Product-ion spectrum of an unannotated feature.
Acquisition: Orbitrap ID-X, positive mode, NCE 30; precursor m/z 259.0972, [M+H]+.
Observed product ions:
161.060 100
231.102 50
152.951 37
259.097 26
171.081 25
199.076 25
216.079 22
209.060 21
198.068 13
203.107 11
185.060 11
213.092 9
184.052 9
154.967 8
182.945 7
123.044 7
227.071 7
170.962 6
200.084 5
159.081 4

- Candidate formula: C15H14O4
- Molecular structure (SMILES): COc1ccc(C=Cc2cc(OC)cc(=O)o2)cc1
- Chemical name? Yangonin
- Dominant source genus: Piper
